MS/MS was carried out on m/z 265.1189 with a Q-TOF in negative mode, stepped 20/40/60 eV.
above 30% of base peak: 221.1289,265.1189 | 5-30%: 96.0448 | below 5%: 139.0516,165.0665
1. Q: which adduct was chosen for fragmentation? [M-H]-
2. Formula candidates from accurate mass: C13H18N2O4 (-1.8 ppm), C13H21ClF2O (+4.8 ppm), C10H19FN2O5 (-6.1 ppm), C11H23FN2S2 (-9.4 ppm); 17 CHNOPSFCl formulas within 10 ppm
3. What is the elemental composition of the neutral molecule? C13H18N2O4
4. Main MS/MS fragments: 221.1289 C12H17N2O2-, 96.0448 C5H6NO-
5. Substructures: carboxylic acid, amide, piperidine
6. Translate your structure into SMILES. Cc1noc(C)c1C(=O)N1CC(C(=O)O)CCC1C
7. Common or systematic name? 1-(3,5-dimethyl-1,2-oxazole-4-carbonyl)-6-methylpiperidine-3-carboxylic acid
